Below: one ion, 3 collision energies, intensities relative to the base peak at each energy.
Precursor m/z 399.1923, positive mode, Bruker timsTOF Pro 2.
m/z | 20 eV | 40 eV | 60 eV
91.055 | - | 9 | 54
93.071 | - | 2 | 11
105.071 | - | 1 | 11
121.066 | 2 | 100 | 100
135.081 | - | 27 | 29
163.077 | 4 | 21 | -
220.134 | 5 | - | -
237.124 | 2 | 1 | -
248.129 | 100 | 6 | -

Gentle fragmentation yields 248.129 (C14H18NO3+) as the main ion, while stronger fragmentation makes 121.066 (C8H9O+) the main ion.
{"adduct": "[M+H]+", "fragments": "248.129 C14H18NO3+, 163.077 C10H11O2+, 135.081 C9H11O+, 121.066 C8H9O+, 105.071 C8H9+, 93.071 C7H9+, 91.055 C7H7+", "formula": "C22H26N2O5", "smiles": "CCN(CC(=O)Nc1ccc2c(c1)OCCO2)C(=O)CCc1ccccc1OC", "name": "N-{[(2,3-dihydro-1,4-benzodioxin-6-yl)carbamoyl]methyl}-N-ethyl-3-(2-methoxyphenyl)propanamide"}
